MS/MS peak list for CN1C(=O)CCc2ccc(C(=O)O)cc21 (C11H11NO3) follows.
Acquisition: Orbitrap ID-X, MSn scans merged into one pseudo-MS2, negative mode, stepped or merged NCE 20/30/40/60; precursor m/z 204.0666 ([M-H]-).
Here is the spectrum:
160.0764 = 1.000
158.0608 = 0.841
204.0659 = 0.520
174.0557 = 0.357
130.0660 = 0.302
131.0374 = 0.147
132.0817 = 0.079
41.0031 = 0.074
145.0528 = 0.073
159.0322 = 0.053
120.0818 = 0.051
